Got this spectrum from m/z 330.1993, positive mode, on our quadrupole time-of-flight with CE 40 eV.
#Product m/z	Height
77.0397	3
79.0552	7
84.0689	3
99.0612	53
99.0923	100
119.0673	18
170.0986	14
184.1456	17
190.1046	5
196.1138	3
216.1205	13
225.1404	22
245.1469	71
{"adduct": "[M+H]+", "precursor_ion": "C16H26F2N3O2+", "formula": "C16H25F2N3O2", "smiles": "O=C(CN1CCN(C(=O)C2CCCC(F)(F)C2)CC1)NC1CC1"}
